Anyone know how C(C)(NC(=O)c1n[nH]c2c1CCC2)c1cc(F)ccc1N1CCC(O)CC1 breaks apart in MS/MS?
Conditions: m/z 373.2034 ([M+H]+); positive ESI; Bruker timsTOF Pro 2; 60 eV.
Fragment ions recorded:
# mass	abundance	Ion
204.119	100	C13H15FN+
178.103	55	C11H13FN+
163.079	54	C10H10FN+
162.072	95	C10H9FN+
150.072	88	C9H9FN+
149.064	43	C9H8FN+
148.056	68	C9H7FN+
135.053	81
CCS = 192.4
